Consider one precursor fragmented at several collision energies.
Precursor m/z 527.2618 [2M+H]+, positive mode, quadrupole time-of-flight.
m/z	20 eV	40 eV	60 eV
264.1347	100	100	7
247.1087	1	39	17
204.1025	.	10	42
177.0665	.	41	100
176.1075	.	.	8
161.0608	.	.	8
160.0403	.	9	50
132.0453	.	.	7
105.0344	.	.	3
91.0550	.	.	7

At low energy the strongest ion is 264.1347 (C13H18N3O3+), but at high energy 177.0665 (C9H9N2O2+) outgrows it.
FRAGMENTS	264.1347 C13H18N3O3+; 247.1087 C13H15N2O3+; 204.1025 C12H14NO2+; 177.0665 C9H9N2O2+; 160.0403 C9H6NO2+
FORMULA	C13H17N3O3
SMILES	NC(=O)NCc1ccc(C(=O)N2CCOCC2)cc1
